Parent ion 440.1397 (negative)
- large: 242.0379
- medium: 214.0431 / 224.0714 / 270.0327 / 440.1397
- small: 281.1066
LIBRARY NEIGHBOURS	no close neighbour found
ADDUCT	[M-H]-
NEUTRAL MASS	441.1455
FORMULA	C23H24ClN3O4
PRECURSOR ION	C23H23ClN3O4-
GROUPS	lactam, ketone, tertiary amine, benzene ring, pyridine, morpholine, aryl chloride
SMILES	O=C1C(=O)N(CCCN2CCOCC2)C(c2cccnc2)C1=C(O)c1ccc(Cl)cc1
INSTRUMENT	Orbitrap ID-X
COLLISION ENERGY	NCE 45
